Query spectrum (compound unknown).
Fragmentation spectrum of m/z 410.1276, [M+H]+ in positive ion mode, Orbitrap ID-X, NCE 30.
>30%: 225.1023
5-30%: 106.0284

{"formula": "C22H20ClN3O3", "smiles": "COc1ccc(NC(=O)C(Cc2ccccc2)NC(=O)c2cccnc2)cc1Cl"}
